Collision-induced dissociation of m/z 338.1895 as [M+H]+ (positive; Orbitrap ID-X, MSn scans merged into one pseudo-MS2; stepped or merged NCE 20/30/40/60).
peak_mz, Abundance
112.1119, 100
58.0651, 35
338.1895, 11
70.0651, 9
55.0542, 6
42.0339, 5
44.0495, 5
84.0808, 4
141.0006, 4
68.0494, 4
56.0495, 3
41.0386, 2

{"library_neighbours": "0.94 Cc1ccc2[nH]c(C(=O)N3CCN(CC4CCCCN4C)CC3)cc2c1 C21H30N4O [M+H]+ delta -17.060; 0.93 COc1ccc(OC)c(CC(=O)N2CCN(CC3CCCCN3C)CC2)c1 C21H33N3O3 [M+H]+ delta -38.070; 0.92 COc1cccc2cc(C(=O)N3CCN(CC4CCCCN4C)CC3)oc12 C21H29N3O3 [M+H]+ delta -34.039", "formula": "C17H27N3O2S", "fragments": "112.1119 C7H14N+; 70.0651 C4H8N+; 58.0651 C3H8N+", "smiles": "COc1ccsc1C(=O)N1CCN(CC2CCCCN2C)CC1"}
